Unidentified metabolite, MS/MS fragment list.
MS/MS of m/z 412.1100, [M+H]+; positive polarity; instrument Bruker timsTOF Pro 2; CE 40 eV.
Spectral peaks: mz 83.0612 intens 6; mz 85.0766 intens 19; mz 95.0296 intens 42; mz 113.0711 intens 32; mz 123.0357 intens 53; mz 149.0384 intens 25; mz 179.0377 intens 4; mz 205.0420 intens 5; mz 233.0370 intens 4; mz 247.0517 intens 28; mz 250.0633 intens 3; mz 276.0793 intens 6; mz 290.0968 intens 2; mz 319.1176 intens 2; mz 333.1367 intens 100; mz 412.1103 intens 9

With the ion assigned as [M+H]+, the free molecule has mass 412.1100 - 1.0073 = 411.1027.
200 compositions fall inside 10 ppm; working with C16H18FN5O5S (+3.5 ppm; RDBE 10).
Peak-by-peak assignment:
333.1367 C16H18FN4O3+, loss of HNO2S
247.0517 C12H8FN2O3+, loss of C4H11N3O2S
113.0711 C5H9N2O+, loss of C11H10FN3O4S
95.0296 C6H4F+, loss of C10H15N5O5S
85.0766 C4H9N2+, loss of C12H10FN3O5S
83.0612 C4H7N2+, loss of C12H12FN3O5S
Interpreted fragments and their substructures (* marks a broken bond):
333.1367 *N1CCN(C(=O)c2nn(-c3ccc(F)cc3)c(OC)cc2=O)CC1
247.0517 *C(=O)c1nn(-c2ccc(F)cc2)c(OC)cc1=O
113.0711 *C(=O)N1CCN(*)CC1
95.0296 *c1ccc(F)cc1
Hence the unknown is COc1cc(=O)c(C(=O)N2CCN(S(N)(=O)=O)CC2)nn1-c1ccc(F)cc1, corresponding to C16H18FN5O5S.
